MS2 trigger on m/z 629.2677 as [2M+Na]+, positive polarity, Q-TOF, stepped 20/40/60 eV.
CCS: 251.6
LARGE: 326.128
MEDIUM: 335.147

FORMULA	C16H18FN3O2
FRAGMENTS	326.128 C16H18FN3NaO2+
